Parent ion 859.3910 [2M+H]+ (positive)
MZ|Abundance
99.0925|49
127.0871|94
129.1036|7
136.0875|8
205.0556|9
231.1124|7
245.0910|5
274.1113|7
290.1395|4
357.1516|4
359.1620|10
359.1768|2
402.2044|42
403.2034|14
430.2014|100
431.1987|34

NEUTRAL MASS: 429.1932
FORMULA: C22H28ClN5O2
PRECURSOR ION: C44H57Cl2N10O4+
SMILES: CN1CCN(CC(=O)N2Cc3cnn(-c4ccccc4Cl)c3CC(C)(C)C2)CC1=O
INSTRUMENT: Bruker timsTOF Pro 2
COLLISION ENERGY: 60 eV
CCS: 282.4
